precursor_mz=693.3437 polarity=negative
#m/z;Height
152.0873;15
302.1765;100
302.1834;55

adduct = [2M-H]-
formula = C17H22FN5O2
groups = carboxylic acid, tertiary amine, aniline nitrogen, benzene ring, piperidine, aryl fluoride
smiles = CN(C)c1ccc(F)cc1CN1CCCC(n2cc(C(=O)O)nn2)C1
name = 1-(1-{[2-(dimethylamino)-5-fluorophenyl]methyl}piperidin-3-yl)-1H-1,2,3-triazole-4-carboxylic acid
instrument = Bruker timsTOF Pro 2
collision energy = 60 eV
ccs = 256.6
